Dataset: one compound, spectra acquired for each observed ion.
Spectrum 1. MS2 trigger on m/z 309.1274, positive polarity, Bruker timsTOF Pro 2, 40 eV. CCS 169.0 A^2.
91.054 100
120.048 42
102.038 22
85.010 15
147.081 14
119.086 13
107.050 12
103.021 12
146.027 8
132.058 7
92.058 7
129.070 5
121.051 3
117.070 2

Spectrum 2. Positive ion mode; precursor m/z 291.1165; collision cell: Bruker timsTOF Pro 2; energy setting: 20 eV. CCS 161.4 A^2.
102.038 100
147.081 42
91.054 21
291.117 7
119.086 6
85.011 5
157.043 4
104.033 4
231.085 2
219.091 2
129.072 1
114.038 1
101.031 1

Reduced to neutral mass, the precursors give 308.1201 from 309.1274 as [M+H]+, 308.1198 from 291.1165 as [M+H-H2O]+.
1. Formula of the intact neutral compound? C15H20N2O3S
2. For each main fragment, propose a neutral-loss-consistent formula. from the [M+H]+ precursor, 147.081 C10H11O+, 120.048 C4H10NOS+, 102.038 C4H8NS+, 91.054 C7H7+, 85.010 C4H5S+
3. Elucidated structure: c1(OCC=C)ccccc1CNC(=O)NC1CCS(=O)C1
